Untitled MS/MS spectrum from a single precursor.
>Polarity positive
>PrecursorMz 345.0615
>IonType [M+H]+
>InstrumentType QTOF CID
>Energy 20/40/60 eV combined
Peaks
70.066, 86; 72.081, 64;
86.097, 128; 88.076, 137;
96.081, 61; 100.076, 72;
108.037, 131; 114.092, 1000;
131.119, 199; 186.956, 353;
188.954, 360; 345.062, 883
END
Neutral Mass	344.0536
Precursor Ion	C14H19BrFN2O2+
Fragments	186.956 C7H5BrF+, 131.119 C6H15N2O+, 114.092 C6H12NO+, 108.037 C7H5F+, 88.076 C4H10NO+
Diagnostic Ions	100.076 = methylene-morpholinium
Formula	C14H18BrFN2O2
Rdbe	6
Groups	amide, tertiary amine, benzene ring, morpholine, aryl fluoride, aryl bromide
Smiles	CN1CCOC(CNC(=O)Cc2ccc(F)c(Br)c2)C1
